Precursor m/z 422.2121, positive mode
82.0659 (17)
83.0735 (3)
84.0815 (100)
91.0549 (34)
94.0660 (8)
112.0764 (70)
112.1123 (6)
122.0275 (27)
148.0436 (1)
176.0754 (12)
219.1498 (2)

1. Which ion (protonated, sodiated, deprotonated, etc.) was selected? [M+H]+
2. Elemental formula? C21H31N3O4S
3. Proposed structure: CCS(=O)(=O)N1CCC(C(=O)N2CCC(C(=O)NCc3ccccc3)CC2)CC1
4. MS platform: Bruker timsTOF Pro 2
5. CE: 60 eV
6. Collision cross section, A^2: 197.6
